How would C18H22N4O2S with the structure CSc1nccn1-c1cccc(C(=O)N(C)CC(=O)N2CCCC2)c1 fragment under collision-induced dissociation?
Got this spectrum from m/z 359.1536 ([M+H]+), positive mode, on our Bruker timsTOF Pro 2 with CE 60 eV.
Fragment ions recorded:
246.068 (7) 217.043 (20) 203.028 (15) 190.056 (77) 189.048 (34) 188.041 (18) 175.032 (65) 174.025 (100) 172.022 (20) 162.038 (12) 156.069 (34) 155.061 (8) 148.022 (10) 142.053 (9) 135.027 (8) 130.065 (20) 128.050 (6) 116.050 (24) 113.017 (8) 89.039 (8)
CCS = 190.4
